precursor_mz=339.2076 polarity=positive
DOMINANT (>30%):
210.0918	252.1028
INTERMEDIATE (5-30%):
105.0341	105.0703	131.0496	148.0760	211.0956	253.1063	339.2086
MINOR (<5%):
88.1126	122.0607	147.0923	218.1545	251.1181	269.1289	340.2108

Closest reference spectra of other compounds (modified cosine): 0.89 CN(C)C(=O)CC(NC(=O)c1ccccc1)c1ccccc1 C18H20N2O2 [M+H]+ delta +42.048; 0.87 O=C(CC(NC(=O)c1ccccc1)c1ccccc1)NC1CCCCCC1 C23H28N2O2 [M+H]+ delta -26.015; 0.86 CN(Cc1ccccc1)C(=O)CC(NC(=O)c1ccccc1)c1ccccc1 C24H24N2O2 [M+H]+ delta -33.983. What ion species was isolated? [M+H]+. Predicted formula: C21H26N2O2. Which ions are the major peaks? 252.1028 C16H14NO2+, 210.0918 C14H12NO+, 131.0496 C9H7O+, 105.0703 C8H9+, 105.0341 C7H5O+. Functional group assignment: amide; benzene ring. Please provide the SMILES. CCC(C)(C)NC(=O)CC(NC(=O)c1ccccc1)c1ccccc1. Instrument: Bruker timsTOF Pro 2. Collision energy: 20 eV. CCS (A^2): 189.8.
